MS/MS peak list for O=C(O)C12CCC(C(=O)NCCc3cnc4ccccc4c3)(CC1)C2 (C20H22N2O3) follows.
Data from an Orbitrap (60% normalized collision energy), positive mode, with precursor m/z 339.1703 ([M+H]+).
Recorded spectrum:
major (above 30% of base peak) at m/z 156.081 [C11H10N+].
moderate (5-30%) at m/z 143.073 [C10H9N+] 93.070 [C7H9+].
minor (below 5%) at m/z 155.073 [C11H9N+].
